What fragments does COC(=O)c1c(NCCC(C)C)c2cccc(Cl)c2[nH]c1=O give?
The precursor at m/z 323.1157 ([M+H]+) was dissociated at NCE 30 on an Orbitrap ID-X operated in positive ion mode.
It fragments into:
Mz 122.0598 Int 3; Mz 200.9732 Int 2; Mz 219.0321 Int 26; Mz 231.0321 Int 27; Mz 235.0271 Int 3; Mz 249.0427 Int 13; Mz 273.0791 Int 36; Mz 291.0897 Int 100
